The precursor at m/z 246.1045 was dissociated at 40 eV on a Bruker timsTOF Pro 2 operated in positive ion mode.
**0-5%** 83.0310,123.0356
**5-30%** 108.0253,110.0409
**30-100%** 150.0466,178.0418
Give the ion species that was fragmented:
[M+H-CH3OH]+
neutral_monoisotopic_mass:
277.1227
Q: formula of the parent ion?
C13H13FN3O+
What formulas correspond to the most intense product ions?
178.0418 C8H5FN3O+; 150.0466 C7H5FN3+
Annotation, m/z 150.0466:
C7H5FN3+
Name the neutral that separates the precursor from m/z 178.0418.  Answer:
C5H8
Proposed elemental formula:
C14H16FN3O2
Double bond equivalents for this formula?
8
What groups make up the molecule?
amide; methoxy; benzene ring; imidazole; aryl fluoride
Canonical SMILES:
[nH]1c(NC(=O)C(C)(OC)C2CC2)nc2ccc(F)cc12
